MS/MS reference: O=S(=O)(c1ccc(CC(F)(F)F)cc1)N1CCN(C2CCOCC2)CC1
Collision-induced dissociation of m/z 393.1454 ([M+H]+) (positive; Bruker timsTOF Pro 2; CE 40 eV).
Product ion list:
85.0659,0.07 C5H9O+; 85.0775,0.15 C4H9N2+; 86.0849,0.10 C4H10N2+; 97.0771,0.16 C5H9N2+; 114.0921,0.28 C6H12NO+; 125.1078,0.07 C7H13N2+; 126.0927,0.04 C7H12NO+; 128.1078,0.17 C7H14NO+; 309.0896,0.55 C12H16F3N2O2S+; 321.0886,1.00 C13H16F3N2O2S+
335.1047,0.03 C14H18F3N2O2S+; 393.1475,0.17 C17H24F3N2O3S+
